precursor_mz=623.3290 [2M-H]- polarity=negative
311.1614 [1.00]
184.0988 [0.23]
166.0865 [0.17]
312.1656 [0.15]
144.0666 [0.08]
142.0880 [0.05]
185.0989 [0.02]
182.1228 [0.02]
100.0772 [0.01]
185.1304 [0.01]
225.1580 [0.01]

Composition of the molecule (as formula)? C15H24N2O5
Major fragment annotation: 311.1614 C15H23N2O5-, 184.0988 C9H14NO3-, 166.0865 C9H12NO2-, 144.0666 C6H10NO3-, 142.0880 C7H12NO2-
Can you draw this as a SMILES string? CC(=O)NC(C(=O)N1CCOC(CC(=O)O)C1)C1CCCC1
Which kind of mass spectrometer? Bruker timsTOF Pro 2
Collision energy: 20/40/60 eV combined
CCS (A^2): 239.5
